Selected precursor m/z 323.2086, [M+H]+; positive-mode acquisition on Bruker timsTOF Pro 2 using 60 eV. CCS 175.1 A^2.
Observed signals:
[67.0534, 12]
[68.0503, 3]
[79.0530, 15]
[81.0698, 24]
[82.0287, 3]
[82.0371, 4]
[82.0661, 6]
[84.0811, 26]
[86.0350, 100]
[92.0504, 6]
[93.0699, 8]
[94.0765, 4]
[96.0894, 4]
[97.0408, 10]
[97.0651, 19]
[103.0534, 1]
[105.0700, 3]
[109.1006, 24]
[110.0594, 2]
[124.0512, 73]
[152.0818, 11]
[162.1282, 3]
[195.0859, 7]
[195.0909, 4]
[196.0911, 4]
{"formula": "C16H26N4O3", "smiles": "CC1(C)CC(C(=O)N2CCC(n3cn[nH]c3=O)CC2)C(C)(C)O1"}
